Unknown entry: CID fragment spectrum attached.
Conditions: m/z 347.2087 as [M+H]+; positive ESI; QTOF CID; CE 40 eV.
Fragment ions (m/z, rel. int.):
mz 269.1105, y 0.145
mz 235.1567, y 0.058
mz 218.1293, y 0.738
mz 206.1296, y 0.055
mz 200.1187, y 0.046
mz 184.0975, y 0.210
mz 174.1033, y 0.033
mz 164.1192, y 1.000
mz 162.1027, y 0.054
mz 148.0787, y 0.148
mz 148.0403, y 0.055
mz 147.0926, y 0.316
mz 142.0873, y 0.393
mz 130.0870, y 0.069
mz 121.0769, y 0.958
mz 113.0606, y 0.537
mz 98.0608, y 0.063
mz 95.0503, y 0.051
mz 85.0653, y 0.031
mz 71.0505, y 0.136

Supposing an [M+H]+ ion, M works out to 347.2087 - 1.0073 = 346.2014 Da.
Got 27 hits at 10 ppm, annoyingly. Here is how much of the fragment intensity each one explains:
C16H31N2O4P -2.1 ppm, 90%
C18H26N4O3 +2.7 ppm, 94%
C12H27N8O2P +5.7 ppm, 95%
C11H23FN10O2 +7.1 ppm, 95%
Tied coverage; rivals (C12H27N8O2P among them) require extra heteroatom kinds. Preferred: C18H26N4O3, +2.7 ppm, RDBE 8.
Major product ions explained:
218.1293 C12H16N3O+, loss of C6H11NO2
184.0975 C9H14NO3+, loss of C9H13N3
164.1192 C9H14N3+, loss of C9H13NO3
147.0926 C9H11N2+, loss of C9H16N2O3
142.0873 C7H12NO2+, loss of C11H15N3O
130.0870 C6H12NO2+, loss of C12H15N3O
121.0769 C7H9N2+, loss of C11H18N2O3
113.0606 C6H9O2+, loss of C12H18N4O
71.0505 C4H7O+, loss of C14H20N4O2
It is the C18H26N4O3 compound drawn as O=C(CC1CCCO1)NCCC(=O)N1CCN(c2ccccn2)CC1.
